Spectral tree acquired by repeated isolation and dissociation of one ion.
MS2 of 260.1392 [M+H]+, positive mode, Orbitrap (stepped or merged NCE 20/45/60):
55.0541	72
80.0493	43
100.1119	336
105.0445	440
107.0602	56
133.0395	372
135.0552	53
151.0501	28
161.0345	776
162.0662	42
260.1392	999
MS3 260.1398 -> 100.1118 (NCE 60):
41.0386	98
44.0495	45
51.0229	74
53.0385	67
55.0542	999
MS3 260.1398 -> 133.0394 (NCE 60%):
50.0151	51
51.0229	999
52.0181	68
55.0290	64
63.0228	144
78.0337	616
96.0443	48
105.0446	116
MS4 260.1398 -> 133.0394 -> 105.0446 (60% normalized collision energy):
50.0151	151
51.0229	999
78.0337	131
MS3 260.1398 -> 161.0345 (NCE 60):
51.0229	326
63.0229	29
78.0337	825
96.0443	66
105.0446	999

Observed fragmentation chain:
C14H18N3O2+ -(C8H4N2O2)-> C6H14N+
C14H18N3O2+ -(C7H13NO)-> C7H5N2O+ -(CO)-> C6H5N2+
C14H18N3O2+ -(C6H13N)-> C8H5N2O2+
Which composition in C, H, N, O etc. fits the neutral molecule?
C14H17N3O2
Structure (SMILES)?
O=C1Cc2c(C(=O)N3CCCCCC3)ccnc2N1
